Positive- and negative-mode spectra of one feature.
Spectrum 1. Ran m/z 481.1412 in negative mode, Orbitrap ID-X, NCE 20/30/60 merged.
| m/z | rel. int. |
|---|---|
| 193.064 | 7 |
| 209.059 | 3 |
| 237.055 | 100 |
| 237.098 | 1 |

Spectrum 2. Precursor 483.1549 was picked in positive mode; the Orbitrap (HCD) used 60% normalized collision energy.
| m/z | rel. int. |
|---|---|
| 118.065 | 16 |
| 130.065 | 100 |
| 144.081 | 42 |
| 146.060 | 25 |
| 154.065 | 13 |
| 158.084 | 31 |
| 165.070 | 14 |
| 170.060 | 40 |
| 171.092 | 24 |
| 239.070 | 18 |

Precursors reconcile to 482.1485 from 481.1412 as [M-H]-, 482.1476 from 483.1549 as [M+H]+.
{"formula": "C28H22N2O6", "fragments": "from the [M+H]+ precursor, 171.092 C11H11N2+; 170.060 C11H8NO+; 158.084 C10H10N2+; 144.081 C10H10N+; 130.065 C9H8N+", "smiles": "O=C(COc1ccc2c(-c3ccccc3)cc(=O)oc2c1)NC(Cc1c[nH]c2ccccc12)C(=O)O"}
